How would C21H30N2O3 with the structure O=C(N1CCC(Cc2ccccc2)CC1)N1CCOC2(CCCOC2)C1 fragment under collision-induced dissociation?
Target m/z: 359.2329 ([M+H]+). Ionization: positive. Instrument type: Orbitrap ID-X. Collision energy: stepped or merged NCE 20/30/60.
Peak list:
tall, above 30% of base peak: [91.0539 [C7H7+] / 202.1224 [C13H16NO+] / 359.2325 [C21H31N2O3+]]
medium, 5-30%: [97.0646 [C6H9O+] / 117.0696 [C9H9+] / 131.0852 [C10H11+] / 140.1068 [C8H14NO+] / 246.1488 [C15H20NO2+] / 275.1754 [C16H23N2O2+]]
short, below 5%: [69.0696 [C5H9+] / 79.0539 [C6H7+] / 129.0696 [C10H9+] / 157.1010 [C12H13+] / 158.1174 [C8H16NO2+] / 159.1167 [C12H15+] / 174.1276 [C12H16N+]]
